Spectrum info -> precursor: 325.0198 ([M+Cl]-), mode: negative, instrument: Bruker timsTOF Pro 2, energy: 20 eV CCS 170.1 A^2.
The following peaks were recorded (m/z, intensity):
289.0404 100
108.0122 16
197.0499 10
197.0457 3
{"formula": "C11H15ClN2O3S", "smiles": "CCS(=O)(=O)NCCNC(=O)c1ccc(Cl)cc1"}
